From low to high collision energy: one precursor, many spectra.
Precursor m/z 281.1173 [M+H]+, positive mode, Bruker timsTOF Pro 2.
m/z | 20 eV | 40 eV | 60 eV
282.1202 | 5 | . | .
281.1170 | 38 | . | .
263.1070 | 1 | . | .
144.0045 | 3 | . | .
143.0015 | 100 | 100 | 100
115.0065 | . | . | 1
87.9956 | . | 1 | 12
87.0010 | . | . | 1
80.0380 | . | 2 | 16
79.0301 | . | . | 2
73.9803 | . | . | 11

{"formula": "C13H17ClN4O", "smiles": "Cn1cc(Cl)c(C(=O)NCC2(C#N)CCCCC2)n1"}
